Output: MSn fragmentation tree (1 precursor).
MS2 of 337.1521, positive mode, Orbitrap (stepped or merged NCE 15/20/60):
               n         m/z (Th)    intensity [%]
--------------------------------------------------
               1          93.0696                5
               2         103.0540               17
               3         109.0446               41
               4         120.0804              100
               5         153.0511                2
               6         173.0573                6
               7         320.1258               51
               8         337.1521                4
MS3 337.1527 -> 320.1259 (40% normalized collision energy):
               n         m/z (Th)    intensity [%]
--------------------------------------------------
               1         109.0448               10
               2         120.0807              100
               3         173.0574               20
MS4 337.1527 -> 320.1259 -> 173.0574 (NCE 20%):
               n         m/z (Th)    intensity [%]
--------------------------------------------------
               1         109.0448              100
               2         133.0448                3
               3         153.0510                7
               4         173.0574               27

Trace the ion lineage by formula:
C18H20F3N2O+ -(H3N)-> C18H17F3NO+ -(C9H9NO)-> C9H8F3+
{"adduct": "[M+H]+", "formula": "C18H19F3N2O", "smiles": "NC(CNC(=O)CC(c1ccccc1)C(F)(F)F)c1ccccc1"}
